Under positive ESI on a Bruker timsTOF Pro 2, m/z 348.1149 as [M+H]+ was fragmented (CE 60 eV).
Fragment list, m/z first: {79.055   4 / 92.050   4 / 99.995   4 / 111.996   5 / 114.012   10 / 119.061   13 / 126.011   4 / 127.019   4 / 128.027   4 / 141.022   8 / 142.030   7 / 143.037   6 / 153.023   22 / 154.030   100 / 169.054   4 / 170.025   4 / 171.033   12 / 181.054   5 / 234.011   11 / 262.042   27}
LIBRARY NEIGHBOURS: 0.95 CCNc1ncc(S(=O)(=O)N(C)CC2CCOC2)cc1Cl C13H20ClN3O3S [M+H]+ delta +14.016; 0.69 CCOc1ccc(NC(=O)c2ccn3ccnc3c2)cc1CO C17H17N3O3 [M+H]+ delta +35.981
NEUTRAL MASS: 347.1070
FORMULA: C14H22ClN3O3S
FRAGMENTS: 262.042 C9H13ClN3O2S+, 153.023 C7H6ClN2+, 119.061 C7H7N2+
SMILES: CCNc1ncc(S(=O)(=O)N(C)CC2CCCOC2)cc1Cl
